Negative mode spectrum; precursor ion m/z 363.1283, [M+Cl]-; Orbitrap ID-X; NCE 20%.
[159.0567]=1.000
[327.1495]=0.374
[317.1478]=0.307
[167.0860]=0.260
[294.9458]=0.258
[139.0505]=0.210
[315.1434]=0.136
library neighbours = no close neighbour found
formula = C19H21FN2O2
groups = amide, benzene ring
smiles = CC(NC(=O)C(c1ccccc1)c1ccccc1)C(=O)NCCF
